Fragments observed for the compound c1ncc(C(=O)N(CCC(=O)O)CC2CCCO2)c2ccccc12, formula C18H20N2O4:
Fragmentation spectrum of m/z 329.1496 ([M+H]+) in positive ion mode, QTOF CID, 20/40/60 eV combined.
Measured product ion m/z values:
strong (>30%): 128.0501 [C9H6N+] 156.0451 [C10H6NO+] 329.1497 [C18H21N2O4+]
medium (5-30%): 101.0389 174.0557
weak (<5%): 77.0388 [C6H5+] 114.0917 [C6H12NO+] 269.1283 [C16H17N2O2+] 311.1389 [C18H19N2O3+]
Ion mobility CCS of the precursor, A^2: 175.9
